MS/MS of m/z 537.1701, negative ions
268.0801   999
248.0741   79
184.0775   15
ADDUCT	[2M-H]-
NEUTRAL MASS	269.0875
FORMULA	C10H14F3NO4
SMILES	C1(C(=O)NCCCC(F)(F)F)CCC(C(=O)O)O1
INSTRUMENT	Bruker timsTOF Pro 2
COLLISION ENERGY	40 eV
CCS	228.1
